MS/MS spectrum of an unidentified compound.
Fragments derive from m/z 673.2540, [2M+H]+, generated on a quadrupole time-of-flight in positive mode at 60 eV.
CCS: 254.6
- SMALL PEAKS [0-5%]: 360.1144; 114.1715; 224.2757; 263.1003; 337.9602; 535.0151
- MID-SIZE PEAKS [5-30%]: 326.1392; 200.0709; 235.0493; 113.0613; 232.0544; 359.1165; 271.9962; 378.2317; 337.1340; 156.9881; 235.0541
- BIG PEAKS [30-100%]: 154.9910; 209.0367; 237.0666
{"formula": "C17H21ClN2O3", "smiles": "CC1NC(=O)CCC1NC(=O)c1ccc(OC2CCC2)cc1Cl"}
